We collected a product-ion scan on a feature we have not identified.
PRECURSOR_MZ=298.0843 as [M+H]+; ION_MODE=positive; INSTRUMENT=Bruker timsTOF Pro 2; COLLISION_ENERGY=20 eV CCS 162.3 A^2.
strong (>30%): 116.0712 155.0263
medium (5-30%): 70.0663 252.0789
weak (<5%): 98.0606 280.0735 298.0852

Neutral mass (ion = [M+H]+): 298.0843 - 1.0073 = 297.0770 Da.
Elemental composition C14H16ClNO4 (+0.8 ppm, RDBE 7), picked from 46 formulas within 10 ppm.
Major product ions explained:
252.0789 C13H15ClNO2+, loss of formic acid (or H2O + CO) (CH2O2)
155.0263 C8H8ClO+, loss of C6H9NO3
116.0712 C5H10NO2+, loss of C9H7ClO2
70.0663 C4H8N+, loss of C10H9ClO4
For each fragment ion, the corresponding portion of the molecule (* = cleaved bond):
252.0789 *C1(NC(=O)Cc2ccc(OC)cc2Cl)CCC1
155.0263 *Cc1ccc(OC)cc1Cl
116.0712 *NC1(C(=O)O)CCC1
70.0663 *NC1(*)CCC1
Output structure COc1ccc(CC(=O)NC2(C(=O)O)CCC2)c(Cl)c1, formula C14H16ClNO4.
